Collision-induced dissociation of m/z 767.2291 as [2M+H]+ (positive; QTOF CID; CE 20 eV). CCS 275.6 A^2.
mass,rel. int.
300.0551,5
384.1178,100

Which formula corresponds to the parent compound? C17H16F3N3O4
